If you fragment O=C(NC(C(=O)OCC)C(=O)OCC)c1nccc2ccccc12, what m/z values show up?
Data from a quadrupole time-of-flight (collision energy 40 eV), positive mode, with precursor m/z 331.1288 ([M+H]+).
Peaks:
MAJOR (> 30 %):
128.050 [C9H6N+]
MODERATE (5–30 %):
156.045 [C10H6NO+]; 183.056 [C11H7N2O+]; 239.046 [C13H7N2O3+]
